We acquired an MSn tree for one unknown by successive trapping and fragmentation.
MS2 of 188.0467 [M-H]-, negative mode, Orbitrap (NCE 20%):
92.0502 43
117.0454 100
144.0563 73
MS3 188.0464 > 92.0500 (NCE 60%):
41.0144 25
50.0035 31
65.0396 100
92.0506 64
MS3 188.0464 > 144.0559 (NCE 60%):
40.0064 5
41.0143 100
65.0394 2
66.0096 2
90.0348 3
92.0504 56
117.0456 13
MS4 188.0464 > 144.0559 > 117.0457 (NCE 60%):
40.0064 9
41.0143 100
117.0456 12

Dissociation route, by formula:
C9H6N3O2- -(CO2)-> C8H6N3- -(CHN)-> C7H5N2-
What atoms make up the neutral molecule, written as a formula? C9H7N3O2. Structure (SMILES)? O=C(O)c1cnn(-c2ccccc2)n1.
